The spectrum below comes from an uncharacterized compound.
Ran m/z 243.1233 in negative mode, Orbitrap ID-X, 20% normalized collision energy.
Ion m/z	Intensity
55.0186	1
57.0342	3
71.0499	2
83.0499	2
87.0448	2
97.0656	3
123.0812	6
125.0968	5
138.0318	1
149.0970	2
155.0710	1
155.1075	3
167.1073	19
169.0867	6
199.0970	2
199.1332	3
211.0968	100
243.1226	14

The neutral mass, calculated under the [M-H]- assumption, is 243.1233 + 1.0073 = 244.1306 Da.
Against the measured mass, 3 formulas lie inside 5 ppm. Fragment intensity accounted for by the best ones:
C12H20O5 -2.0 ppm, 100%
C8H16F4N4 -2.2 ppm, 0%
C13H21FOS +3.5 ppm, 14%
m/z 167.1073 cannot arise from C13H21FOS, but from C12H20O5 it is readily C10H15O2-.
The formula C12H20O5 best accounts for the observed fragments, at -2.0 ppm and RDBE 3.
Diagnostic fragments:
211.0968 C11H15O4-, loss of methanol (CH4O)
169.0867 C9H13O3-, loss of C3H6O2 (methyl acetate or propionic acid)
167.1073 C10H15O2-, loss of C2H4O3
125.0968 C8H13O-, loss of C4H6O4
123.0812 C8H11O-, loss of C4H8O4
Biosynthetic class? Fatty acids / Fatty Acids and Conjugates / Hydroxy fatty acids
Has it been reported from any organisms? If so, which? Apiospora montagnei
Solution: 8-hydroxy-3-methoxycarbonyl-2-methylidenenonanoic acid (C12H20O5), SMILES C=C(C(=O)O)C(CCCCC(C)O)C(=O)OC.
